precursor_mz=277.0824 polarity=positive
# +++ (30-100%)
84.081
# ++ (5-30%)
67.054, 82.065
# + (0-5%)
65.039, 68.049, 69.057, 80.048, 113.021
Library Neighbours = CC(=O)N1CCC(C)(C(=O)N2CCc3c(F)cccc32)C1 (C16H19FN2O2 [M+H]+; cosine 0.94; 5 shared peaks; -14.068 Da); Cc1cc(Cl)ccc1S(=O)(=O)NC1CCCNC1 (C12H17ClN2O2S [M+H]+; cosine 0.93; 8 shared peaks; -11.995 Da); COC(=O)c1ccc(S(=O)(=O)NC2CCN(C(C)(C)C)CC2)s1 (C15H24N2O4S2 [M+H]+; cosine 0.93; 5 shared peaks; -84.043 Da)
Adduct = [M+H]+
Neutral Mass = 276.0744
Formula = C11H14F2N2O2S
Smiles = O=S(=O)(NC1CCCNC1)c1cc(F)ccc1F
Instrument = Bruker timsTOF Pro 2
Collision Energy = 60 eV
Ccs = 157.7
